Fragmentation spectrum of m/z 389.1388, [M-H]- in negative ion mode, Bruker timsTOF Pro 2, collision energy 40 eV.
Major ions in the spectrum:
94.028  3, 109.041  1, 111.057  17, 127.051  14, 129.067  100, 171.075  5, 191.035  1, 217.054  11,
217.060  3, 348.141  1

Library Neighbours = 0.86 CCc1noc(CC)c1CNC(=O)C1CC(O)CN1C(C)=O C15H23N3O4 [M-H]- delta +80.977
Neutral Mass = 390.1459
Candidate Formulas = C19H23ClN4O3 (+0.5 ppm), C16H30Cl2F2N2S (-3.6 ppm), C15H19ClN10O (+7.4 ppm); 132 CHNOPSFCl formulas within 10 ppm
Formula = C19H23ClN4O3
Precursor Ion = C19H22ClN4O3-
Fragments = 217.054 C12H10ClN2-, 129.067 C5H9N2O2-, 127.051 C5H7N2O2-, 111.057 C5H7N2O-
Rdbe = 10
Name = (2S,4R)-1-acetyl-N-{1-[1-(4-chlorophenyl)-5-methyl-1H-pyrazol-4-yl]ethyl}-4-hydroxypyrrolidine-2-carboxamide
Smiles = CC(=O)N1CC(O)CC1C(=O)NC(C)c1cnn(-c2ccc(Cl)cc2)c1C
